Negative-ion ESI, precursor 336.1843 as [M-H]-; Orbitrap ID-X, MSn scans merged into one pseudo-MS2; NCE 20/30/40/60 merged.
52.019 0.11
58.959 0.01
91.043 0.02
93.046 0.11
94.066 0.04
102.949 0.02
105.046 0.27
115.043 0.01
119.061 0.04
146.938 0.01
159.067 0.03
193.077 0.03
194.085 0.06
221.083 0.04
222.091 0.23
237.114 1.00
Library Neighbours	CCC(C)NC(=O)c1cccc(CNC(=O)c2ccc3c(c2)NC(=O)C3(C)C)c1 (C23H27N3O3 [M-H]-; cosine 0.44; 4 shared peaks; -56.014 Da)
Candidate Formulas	C16H24FN5O2 (+0.5 ppm), C16H32FNOS2 (+1.9 ppm), C13H25F2N5O3 (-2.9 ppm), C19H23N5O (+3.9 ppm), C11H24F5N5O (+4.4 ppm); 12 CHNOPSFCl formulas within 5 ppm
Formula	C19H23N5O
Precursor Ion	C19H22N5O-
Name	N-BUTYL-2-{5,7-DIMETHYL-2-PHENYL-[1,2,4]TRIAZOLO[1,5-A]PYRIMIDIN-6-YL}ACETAMIDE
Smiles	n1c(-c2ccccc2)nc2nc(C)c(CC(=O)NCCCC)c(C)n12
